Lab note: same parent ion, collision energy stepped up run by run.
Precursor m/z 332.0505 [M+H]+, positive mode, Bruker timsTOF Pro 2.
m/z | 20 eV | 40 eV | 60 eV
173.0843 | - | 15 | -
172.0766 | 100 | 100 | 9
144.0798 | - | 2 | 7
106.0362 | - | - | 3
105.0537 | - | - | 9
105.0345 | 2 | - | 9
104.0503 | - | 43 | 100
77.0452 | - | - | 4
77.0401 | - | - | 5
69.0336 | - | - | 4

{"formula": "C17H14ClNO2S", "smiles": "Cc1oc(-c2ccccc2)nc1CS(=O)c1cccc(Cl)c1"}
